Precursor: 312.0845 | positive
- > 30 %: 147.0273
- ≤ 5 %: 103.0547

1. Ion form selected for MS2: [M+H]+
2. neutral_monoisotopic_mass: 311.0762
3. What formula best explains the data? C13H17N3O2S2
4. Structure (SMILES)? NS(=O)(=O)N1CCN(Cc2cc3ccccc3s2)CC1
5. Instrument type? Bruker timsTOF Pro 2
6. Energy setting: 40 eV
7. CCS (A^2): 171.3
